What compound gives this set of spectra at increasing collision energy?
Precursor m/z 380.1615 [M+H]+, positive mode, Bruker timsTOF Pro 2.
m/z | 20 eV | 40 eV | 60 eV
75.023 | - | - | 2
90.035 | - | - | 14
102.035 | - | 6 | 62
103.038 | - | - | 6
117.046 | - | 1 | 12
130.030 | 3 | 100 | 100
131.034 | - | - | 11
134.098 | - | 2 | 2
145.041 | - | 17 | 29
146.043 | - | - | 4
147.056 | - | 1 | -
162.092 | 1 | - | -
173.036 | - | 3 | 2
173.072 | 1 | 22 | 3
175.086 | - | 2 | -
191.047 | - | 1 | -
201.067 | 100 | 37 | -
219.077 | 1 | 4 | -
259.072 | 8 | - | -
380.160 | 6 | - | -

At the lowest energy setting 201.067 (C11H9N2O2+) is the base peak; at the highest, 130.030 (C8H4NO+) is.
- Molecular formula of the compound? C21H21N3O4
- Annotation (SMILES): CCn1nc(C(=O)OCC(=O)Nc2cc(C)ccc2C)c2ccccc2c1=O
